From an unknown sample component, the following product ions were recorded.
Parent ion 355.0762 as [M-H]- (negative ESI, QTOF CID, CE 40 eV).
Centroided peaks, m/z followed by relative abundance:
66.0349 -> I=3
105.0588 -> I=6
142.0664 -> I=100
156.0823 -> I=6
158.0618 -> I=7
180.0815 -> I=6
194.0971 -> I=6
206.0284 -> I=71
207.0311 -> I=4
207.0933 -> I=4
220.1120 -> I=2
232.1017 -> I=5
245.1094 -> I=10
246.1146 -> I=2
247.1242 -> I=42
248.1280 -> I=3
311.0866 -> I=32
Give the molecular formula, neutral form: C18H16N2O4S
Elucidated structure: Cc1ccc(S(=O)(=O)Nc2cccc(CC(=O)O)c2)c2cccnc12
